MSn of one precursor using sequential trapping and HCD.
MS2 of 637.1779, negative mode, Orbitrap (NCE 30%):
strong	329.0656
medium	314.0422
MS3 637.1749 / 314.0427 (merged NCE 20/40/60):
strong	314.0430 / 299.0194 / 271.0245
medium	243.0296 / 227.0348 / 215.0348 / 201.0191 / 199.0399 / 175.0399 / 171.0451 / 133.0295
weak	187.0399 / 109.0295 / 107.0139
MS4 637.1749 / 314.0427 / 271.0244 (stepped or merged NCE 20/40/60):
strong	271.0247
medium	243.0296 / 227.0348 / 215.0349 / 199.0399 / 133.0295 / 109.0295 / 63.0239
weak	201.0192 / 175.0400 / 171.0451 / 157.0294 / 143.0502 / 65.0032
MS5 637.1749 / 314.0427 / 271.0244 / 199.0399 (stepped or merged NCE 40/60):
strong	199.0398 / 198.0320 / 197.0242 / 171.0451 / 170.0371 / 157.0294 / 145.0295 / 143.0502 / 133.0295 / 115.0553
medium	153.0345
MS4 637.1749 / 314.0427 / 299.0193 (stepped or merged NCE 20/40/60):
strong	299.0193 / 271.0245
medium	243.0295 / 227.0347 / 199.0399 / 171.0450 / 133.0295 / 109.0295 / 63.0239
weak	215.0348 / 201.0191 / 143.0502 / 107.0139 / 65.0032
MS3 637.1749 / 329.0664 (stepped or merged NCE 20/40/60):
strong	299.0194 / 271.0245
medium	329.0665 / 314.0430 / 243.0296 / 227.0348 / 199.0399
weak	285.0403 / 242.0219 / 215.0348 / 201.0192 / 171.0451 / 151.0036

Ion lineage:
C29H33O16-, minus C13H23O9 gives C16H10O7-, minus C2H3O gives C14H7O6-
C29H33O16-, minus C13H23O9 gives C16H10O7-, minus CH3 gives C15H7O7-
C29H33O16-, minus C12H20O9 gives C17H13O7-
Question: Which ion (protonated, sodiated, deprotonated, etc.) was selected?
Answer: [M-H]-
Question: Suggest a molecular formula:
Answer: C29H34O16
Question: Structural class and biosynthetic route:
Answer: Shikimates and Phenylpropanoids / Flavonoids
Question: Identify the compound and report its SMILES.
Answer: O(CC1OC(Oc2c(-c3ccc(OC)c(O)c3)oc3cc(OC)cc(O)c3c2=O)C(O)C(O)C1O)C1OC(C)C(O)C(O)C1O
Question: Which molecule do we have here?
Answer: Ombuoside
